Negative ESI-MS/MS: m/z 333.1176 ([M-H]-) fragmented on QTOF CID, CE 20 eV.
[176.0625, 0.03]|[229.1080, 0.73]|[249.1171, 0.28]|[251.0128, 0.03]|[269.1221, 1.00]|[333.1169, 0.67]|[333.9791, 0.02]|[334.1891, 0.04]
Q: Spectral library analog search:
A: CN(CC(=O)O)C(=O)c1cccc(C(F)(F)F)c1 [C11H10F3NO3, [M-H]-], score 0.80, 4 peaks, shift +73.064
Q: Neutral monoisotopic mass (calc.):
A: 334.1253
Q: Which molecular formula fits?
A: C13H17F3N4O3
Q: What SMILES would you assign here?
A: CN(CC(F)(F)F)C(=O)N1CCC(n2ccc(C(=O)O)n2)CC1
